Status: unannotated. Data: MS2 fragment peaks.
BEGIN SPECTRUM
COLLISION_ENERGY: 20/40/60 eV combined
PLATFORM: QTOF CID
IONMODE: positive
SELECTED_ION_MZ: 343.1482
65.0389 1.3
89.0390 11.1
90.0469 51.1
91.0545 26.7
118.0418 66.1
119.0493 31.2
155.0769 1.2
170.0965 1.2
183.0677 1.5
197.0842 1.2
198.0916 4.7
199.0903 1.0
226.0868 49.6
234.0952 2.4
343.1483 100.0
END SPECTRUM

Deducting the [M+H]+ adduct from the precursor gives 343.1482 - 1.0073 = 342.1409 Da.
66 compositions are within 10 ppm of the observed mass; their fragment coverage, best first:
C19H22N2O2S +2.1 ppm, 100%
C14H23ClN6S +4.6 ppm, 100%
C10H19N10O2P -6.1 ppm, 100%
Both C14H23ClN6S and C19H22N2O2S rationalize the MS/MS pattern to the same extent, and the correct formula is C19H22N2O2S (+2.1 ppm, RDBE 10).
With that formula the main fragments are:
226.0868 C14H12NO2+, loss of C5H11NS
198.0916 C13H12NO+, loss of C6H11NOS
119.0493 C8H7O+, loss of C11H16N2OS
118.0418 C8H6O+, loss of C11H17N2OS
91.0545 C7H7+, loss of C12H16N2O2S; benzyl/tropylium
90.0469 C7H6+, loss of C12H17N2O2S
89.0390 C7H5+, loss of C12H18N2O2S
This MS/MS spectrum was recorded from Cc1ccc(OCc2cccc(C(=O)N3CCCSCC3)c2)cn1, which has the formula C19H22N2O2S.
